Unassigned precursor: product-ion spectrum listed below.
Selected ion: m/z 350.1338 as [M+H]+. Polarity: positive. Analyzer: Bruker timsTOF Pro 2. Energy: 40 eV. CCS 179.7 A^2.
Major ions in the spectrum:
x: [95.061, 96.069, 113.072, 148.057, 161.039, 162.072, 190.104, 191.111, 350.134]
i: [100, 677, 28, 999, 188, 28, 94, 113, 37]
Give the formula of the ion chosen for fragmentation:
C17H21FN3O2S+
Formula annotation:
C17H20FN3O2S
What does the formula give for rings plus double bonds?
9
Tentative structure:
Cc1c(S(=O)(=O)N2CC3(CCCC3)c3c(F)cccc32)cnn1C
